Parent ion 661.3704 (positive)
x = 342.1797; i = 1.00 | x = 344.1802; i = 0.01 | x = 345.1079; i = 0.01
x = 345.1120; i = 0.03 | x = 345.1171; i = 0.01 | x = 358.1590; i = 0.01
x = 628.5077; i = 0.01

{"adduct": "[2M+Na]+", "neutral_mass": "319.1896", "formula": "C17H25N3O3", "instrument": "Bruker timsTOF Pro 2", "collision_energy": "20 eV", "ccs": "253.7"}
